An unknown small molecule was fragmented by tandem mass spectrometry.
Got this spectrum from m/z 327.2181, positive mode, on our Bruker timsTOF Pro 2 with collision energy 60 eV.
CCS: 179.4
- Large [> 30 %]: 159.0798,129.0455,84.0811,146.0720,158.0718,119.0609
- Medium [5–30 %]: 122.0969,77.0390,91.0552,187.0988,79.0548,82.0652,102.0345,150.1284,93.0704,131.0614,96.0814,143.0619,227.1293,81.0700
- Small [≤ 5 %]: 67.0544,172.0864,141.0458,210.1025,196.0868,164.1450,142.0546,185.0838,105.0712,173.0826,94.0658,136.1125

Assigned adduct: [M+H]+. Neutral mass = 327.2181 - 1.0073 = 326.2108 Da.
Candidate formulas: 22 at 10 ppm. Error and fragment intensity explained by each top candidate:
C19H26N4O +0.5 ppm, 100%
C16H27FN4O2 -3.0 ppm, 40%
C17H31N2O2P -4.6 ppm, 53%
C12H23FN10 +5.2 ppm, 73%
The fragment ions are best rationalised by C19H26N4O (delta +0.5 ppm, RDBE 9).
With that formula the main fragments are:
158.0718 C9H8N3+, loss of C10H19NO
146.0720 C8H8N3+, loss of C11H19NO
129.0455 C8H5N2+, loss of C11H22N2O
122.0969 C8H12N+, loss of C11H15N3O
84.0811 C5H10N+, loss of C14H17N3O
Cleavage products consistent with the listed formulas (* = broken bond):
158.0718 *Cc1nc(N)c2ccccc2n1
146.0720 *c1nc(N)c2ccccc2n1
129.0455 *c1nc(*)c2ccccc2n1
84.0811 *CN1CCCC1*
On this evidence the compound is 2-{1-[(4-aminoquinazolin-2-yl)methyl]pyrrolidin-2-yl}cyclohexan-1-ol (C19H26N4O), SMILES Nc1nc(CN2CCCC2C2CCCCC2O)nc2ccccc12.
